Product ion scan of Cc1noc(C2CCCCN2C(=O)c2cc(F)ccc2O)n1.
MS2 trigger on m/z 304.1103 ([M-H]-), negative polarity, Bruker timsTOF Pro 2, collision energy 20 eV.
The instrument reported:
# over 30%
136.021 [C7H3FNO-] 163.032 220.078 [C12H11FNO2-] 245.074 [C13H10FN2O2-] 263.084 [C13H12FN2O3-] 304.111 [C15H15FN3O3-]
# 5 to 30%
154.031 [C7H5FNO2-] 155.015
